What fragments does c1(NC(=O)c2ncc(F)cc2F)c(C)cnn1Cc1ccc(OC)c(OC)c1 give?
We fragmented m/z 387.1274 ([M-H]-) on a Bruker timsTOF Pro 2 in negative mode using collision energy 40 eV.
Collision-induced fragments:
# m/e,I(rel)
74.0028,63
94.0094,11
114.0154,100
133.0171,2
191.0823,3
215.0366,11
216.0438,9
217.0522,2
241.0497,3
242.0574,2
256.0713,12
337.0738,14
Collision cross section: 199.3
